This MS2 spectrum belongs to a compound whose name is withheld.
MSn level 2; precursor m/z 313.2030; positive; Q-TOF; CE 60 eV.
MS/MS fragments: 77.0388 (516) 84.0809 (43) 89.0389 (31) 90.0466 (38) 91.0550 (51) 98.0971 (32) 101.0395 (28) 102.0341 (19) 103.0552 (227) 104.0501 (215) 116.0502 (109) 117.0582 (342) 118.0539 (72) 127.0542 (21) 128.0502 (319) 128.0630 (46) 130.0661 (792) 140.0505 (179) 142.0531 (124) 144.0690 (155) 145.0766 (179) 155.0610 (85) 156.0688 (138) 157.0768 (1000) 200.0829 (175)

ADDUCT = [M+H]+
FORMULA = C18H24N4O
GROUPS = urea; benzene ring; pyrazole
SMILES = CC1CCCN(C(=O)NCc2cnn(-c3ccccc3)c2)CC1
